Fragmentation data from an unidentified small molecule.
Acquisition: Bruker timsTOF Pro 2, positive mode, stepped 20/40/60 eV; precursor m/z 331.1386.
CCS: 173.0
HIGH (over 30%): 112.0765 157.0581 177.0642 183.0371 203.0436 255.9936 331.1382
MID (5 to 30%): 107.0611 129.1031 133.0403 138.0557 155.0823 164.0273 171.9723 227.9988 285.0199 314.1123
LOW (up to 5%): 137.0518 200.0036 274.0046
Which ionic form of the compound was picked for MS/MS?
[M+H]+
Anyone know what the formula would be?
C14H17F3N4O2
Molecular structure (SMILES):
Cc1cc(NC(=O)NC2CC(CC(N)=O)C2)cnc1C(F)(F)F
